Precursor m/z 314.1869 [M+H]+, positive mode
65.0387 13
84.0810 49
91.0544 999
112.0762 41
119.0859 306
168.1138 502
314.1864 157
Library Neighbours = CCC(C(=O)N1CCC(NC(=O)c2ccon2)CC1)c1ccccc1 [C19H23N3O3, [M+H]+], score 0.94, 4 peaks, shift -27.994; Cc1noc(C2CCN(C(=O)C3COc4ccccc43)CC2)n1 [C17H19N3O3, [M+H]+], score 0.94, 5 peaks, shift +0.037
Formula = C18H23N3O2
Fragments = 168.1138 C8H14N3O+; 119.0859 C9H11+; 112.0762 C6H10NO+; 91.0544 C7H7+; 84.0810 C5H10N+
Diagnostic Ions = 91.0544 = benzyl/tropylium, 84.0810 = tetrahydropyridinium (piperidine type)
Name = 1-[4-(3-methyl-1,2,4-oxadiazol-5-yl)piperidin-1-yl]-2-phenylbutan-1-one
Smiles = CCC(C(=O)N1CCC(c2nc(C)no2)CC1)c1ccccc1
Instrument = Bruker timsTOF Pro 2
Collision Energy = 20/40/60 eV combined
Ccs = 177.4
